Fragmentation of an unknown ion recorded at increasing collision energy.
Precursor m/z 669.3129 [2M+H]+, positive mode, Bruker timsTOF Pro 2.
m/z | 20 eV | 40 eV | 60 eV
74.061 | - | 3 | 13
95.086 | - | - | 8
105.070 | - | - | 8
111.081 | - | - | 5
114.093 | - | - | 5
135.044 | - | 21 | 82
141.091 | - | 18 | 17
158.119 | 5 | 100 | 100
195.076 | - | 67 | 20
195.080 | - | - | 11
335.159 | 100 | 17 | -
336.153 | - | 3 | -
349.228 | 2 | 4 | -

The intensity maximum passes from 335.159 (C17H23N2O5+) at low energy to 158.119 (C8H16NO2+) at high energy.
fragments: 335.159 C17H23N2O5+, 195.076 C9H11N2O3+, 158.119 C8H16NO2+, 141.091 C8H13O2+, 135.044 C8H7O2+, 74.061 C3H8NO+
formula: C17H22N2O5
smiles: O=C(NCc1ccc2c(c1)OCO2)NC1CCOC2(CCOC2)C1
